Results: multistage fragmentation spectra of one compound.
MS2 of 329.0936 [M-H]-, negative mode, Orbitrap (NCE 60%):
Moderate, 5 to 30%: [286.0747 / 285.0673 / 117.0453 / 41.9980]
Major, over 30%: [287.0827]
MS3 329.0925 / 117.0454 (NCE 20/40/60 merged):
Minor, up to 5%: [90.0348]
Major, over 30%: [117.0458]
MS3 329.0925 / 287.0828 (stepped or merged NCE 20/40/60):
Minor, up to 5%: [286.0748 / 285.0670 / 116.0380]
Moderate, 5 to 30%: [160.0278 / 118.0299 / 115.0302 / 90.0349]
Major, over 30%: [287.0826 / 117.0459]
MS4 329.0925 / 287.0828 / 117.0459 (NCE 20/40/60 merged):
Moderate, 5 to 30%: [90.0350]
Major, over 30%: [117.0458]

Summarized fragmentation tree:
C20H13N2O3-, minus C13H8O3 gives C7H5N2-
C20H13N2O3-, minus C2H2O gives C18H11N2O2-, minus C11H6O2 gives C7H5N2-
Question: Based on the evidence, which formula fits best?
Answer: C20H14N2O3
Question: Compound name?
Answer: N-[2-(2-naphthyl)-1,3-dioxo-2,3-dihydro-1H-isoindol-5-yl]acetamide
Question: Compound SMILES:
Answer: CC(=O)Nc1ccc2c(c1)C(=O)N(c1ccc3ccccc3c1)C2=O
